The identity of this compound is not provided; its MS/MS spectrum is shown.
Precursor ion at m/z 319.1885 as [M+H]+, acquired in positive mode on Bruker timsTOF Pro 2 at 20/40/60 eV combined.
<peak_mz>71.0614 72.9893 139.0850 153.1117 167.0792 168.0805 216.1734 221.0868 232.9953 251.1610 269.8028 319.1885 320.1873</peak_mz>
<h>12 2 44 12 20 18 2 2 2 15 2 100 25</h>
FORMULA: C15H22N6O2
SMILES: CCc1noc(CCCC(=O)N2CCCC(n3cncn3)C2)n1
